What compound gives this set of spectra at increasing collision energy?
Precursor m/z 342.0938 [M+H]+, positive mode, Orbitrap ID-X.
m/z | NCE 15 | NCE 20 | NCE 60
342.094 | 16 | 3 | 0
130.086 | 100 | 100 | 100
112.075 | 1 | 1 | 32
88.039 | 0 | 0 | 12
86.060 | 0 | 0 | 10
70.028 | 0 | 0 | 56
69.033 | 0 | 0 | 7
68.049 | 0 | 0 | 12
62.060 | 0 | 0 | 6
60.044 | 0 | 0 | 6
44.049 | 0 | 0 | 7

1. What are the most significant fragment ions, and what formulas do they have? 130.086 C6H12NO2+, 112.075 C6H10NO+, 88.039 C3H6NO2+, 86.060 C4H8NO+, 70.028 C3H4NO+, 68.049 C4H6N+
2. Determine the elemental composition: C14H19N3O3S2
3. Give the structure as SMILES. C(O)CNC(=O)CCCSc1nc2sc(C)c(C)c2c(=O)[nH]1
